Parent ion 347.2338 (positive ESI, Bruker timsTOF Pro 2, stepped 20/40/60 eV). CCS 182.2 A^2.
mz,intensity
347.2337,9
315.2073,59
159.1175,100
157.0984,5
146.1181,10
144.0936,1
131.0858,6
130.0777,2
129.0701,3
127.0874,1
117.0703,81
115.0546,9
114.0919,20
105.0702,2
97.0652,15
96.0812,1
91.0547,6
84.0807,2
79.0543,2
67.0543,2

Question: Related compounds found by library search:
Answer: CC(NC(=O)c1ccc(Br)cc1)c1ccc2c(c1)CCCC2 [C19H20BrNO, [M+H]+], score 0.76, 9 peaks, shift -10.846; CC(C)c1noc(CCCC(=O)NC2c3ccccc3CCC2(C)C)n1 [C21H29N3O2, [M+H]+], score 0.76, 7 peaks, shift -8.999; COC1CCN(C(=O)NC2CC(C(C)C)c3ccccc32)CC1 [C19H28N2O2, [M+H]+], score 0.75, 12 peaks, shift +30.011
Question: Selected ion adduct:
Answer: [M+H]+
Question: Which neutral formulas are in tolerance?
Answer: C17H31FN2O4 (-0.8 ppm), C20H30N2O3 (+2.5 ppm), C15H30F4N2O2 (+6.3 ppm), C15H28F2N6O (-7.9 ppm), C17H31F5O (-8.6 ppm); 20 CHNOPSFCl formulas within 10 ppm
Question: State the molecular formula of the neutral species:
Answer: C20H30N2O3
Question: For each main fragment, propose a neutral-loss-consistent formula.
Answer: 315.2073 C19H27N2O2+; 159.1175 C12H15+; 146.1181 C7H16NO2+; 117.0703 C9H9+; 115.0546 C9H7+; 114.0919 C6H12NO+; 97.0652 C6H9O+; 91.0547 C7H7+
Question: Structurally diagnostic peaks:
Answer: 91.0547 = benzyl/tropylium
Question: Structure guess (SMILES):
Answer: COC1(CNC(=O)NC2c3ccccc3CCC2(C)C)CCOCC1
Question: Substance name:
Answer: 1-(2,2-dimethyl-1,2,3,4-tetrahydronaphthalen-1-yl)-3-[(4-methoxyoxan-4-yl)methyl]urea
